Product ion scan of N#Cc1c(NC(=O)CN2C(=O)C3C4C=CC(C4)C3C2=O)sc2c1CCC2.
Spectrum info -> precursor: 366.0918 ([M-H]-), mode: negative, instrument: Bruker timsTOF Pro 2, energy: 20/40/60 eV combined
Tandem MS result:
96.0099,18 136.0230,25 161.0181,2 162.0261,17 300.0456,100 366.0923,52
